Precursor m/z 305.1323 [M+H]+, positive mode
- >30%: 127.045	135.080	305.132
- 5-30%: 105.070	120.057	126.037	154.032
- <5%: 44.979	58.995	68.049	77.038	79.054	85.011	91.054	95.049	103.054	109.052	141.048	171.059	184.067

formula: C16H20N2O2S
smiles: C(Cc1ccc(OC)cc1)NC(=O)Cc1sc(C)nc1C
instrument: Orbitrap ID-X, MSn scans merged into one pseudo-MS2
collision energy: stepped or merged NCE 20/40/45/60
